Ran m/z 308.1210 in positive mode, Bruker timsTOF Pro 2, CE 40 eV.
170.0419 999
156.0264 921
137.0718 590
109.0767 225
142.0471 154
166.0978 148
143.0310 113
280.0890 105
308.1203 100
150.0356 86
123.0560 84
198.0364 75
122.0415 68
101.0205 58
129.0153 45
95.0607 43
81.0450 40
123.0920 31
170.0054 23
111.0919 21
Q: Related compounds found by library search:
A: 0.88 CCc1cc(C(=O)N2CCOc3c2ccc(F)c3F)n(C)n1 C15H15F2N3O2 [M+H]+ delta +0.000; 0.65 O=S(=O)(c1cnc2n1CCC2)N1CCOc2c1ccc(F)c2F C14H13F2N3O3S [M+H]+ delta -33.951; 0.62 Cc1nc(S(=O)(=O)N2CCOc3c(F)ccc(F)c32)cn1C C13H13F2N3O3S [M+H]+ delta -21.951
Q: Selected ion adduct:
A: [M+H]+
Q: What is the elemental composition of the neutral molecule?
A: C15H15F2N3O2
Q: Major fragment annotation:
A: 280.0890 C13H12F2N3O2+; 198.0364 C9H6F2NO2+; 170.0419 C8H6F2NO+; 166.0978 C8H12N3O+; 156.0264 C7H4F2NO+; 143.0310 C7H5F2O+; 142.0471 C7H6F2N+; 101.0205 C5H3F2+
Q: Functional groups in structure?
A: amide, benzene ring, pyrazole, aryl fluoride
Q: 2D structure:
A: CCc1cc(C(=O)N2CCOc3c(F)ccc(F)c32)n(C)n1
